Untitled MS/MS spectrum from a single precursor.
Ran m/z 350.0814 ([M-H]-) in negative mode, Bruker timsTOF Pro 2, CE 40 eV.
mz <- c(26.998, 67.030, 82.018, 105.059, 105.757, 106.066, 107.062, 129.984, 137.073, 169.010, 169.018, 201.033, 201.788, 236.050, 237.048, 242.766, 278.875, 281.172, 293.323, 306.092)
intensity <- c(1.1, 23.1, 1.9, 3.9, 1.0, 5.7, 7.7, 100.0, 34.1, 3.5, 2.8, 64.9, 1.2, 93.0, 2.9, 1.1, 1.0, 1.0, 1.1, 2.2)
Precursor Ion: C15H16N3O5S-
Formula: C15H17N3O5S
Smiles: Cc1ccc(NS(=O)(=O)c2cnn(C3CCOC3)c2)cc1C(=O)O
